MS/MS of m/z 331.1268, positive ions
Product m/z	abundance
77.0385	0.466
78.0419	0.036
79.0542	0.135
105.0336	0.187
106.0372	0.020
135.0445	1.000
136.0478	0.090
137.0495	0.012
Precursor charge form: [M+H]+
Monoisotopic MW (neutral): 330.1191
Based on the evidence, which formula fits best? C15H17F3N2O3
Diagnostic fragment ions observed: 135.0445 = methylenedioxybenzyl or methoxybenzoyl, 77.0385 = phenyl
Q: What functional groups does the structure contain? amide, secondary amine, benzene ring, pyrrolidine, trifluoromethyl
Deduced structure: CN(Cc1ccc2c(c1)OCO2)C(=O)C1CNCC1C(F)(F)F
Instrument: Bruker timsTOF Pro 2
Collision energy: 60 eV
CCS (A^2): 170.9
